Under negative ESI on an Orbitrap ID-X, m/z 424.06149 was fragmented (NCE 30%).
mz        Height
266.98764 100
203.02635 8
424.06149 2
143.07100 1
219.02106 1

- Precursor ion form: [M-H]-
- Chemical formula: C19H20ClNO6S
- Which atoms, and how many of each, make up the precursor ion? C19H19ClNO6S-
- Annotate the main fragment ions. 266.98764 C12H8ClO3S-, 203.02635 C12H8ClO-
- rdbe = 10
- Which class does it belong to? Benzenoids > Benzene and substituted derivatives > Diphenylethers
- Canonical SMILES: c1cc(Oc2ccc(Cl)cc2)ccc1S(=O)(=O)CC1(C(=O)NO)CCOCC1
